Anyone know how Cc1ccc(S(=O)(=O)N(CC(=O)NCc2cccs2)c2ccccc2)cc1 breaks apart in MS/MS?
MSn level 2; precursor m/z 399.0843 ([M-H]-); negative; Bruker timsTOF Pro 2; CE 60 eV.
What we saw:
m/z 63.962 6 / 82.996 87 / 91.043 62 / 92.050 56 / 106.066 100 / 107.050 14 / 155.018 32 / 170.028 90 / 180.080 14 / 182.097 61 / 246.060 75
Collision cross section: 190.1
